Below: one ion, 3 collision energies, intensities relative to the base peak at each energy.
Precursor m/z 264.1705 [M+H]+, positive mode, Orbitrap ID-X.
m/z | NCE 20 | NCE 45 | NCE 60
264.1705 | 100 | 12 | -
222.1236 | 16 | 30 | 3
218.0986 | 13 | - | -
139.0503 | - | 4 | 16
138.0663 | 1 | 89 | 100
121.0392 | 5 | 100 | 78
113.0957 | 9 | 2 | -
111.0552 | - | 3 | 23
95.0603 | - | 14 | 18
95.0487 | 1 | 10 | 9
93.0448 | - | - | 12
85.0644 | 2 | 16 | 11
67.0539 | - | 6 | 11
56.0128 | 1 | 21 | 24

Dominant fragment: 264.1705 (C14H22N3O2+) at low energy, 138.0663 (C6H8N3O+) at high energy.
Q: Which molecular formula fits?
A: C14H21N3O2
Q: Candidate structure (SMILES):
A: CC(C)Nc1ccc(C(=O)NC2(C)CCOC2)cn1
